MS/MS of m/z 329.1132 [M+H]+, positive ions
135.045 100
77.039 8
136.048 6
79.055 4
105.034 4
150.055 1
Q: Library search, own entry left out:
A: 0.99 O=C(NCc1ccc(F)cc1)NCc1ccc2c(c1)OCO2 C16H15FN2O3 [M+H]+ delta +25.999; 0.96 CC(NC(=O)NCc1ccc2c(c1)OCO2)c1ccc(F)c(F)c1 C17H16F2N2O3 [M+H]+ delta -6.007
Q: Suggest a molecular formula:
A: C17H16N2O5
Q: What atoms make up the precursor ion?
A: C17H17N2O5+
Q: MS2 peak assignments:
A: 135.045 C8H7O2+, 105.034 C7H5O+, 79.055 C6H7+, 77.039 C6H5+
Q: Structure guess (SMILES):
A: Cc1c(CC(=O)NCc2cccc3c2OCO3)cccc1[N+](=O)[O-]
Q: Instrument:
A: Bruker timsTOF Pro 2
Q: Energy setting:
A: 40 eV
Q: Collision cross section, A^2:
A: 174.3
